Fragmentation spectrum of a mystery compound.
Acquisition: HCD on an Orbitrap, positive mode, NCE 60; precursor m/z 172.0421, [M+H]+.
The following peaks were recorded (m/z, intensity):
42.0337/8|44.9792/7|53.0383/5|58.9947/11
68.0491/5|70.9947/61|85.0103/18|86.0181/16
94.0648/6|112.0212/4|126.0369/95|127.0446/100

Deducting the [M+H]+ adduct from the precursor gives 172.0421 - 1.0073 = 171.0348 Da.
Only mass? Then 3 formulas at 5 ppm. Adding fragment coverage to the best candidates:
C4H7F2NO4 +3.0 ppm, 3%
C7H9NO2S -3.4 ppm, 100%
C5H3F2N5 -4.8 ppm, 3%
Assigning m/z 127.0446 as C6H9NS+ works for C7H9NO2S; the same peak has no subformula in C5H3F2N5.
Most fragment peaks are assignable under C7H9NO2S, so it is kept (-3.4 ppm, RDBE 4).
Candidate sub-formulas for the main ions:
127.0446 C6H9NS+, loss of CHO2
126.0369 C6H8NS+, loss of formic acid (or H2O + CO) (CH2O2)
112.0212 C5H6NS+, loss of acetic acid (C2H4O2)
Give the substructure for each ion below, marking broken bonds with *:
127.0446 *Cc1sc(C)nc1C
126.0369 *Cc1sc(C)nc1C
112.0212 *c1sc(C)nc1C
Answer: C7H9NO2S, Cc1nc(C)c(CC(=O)O)s1
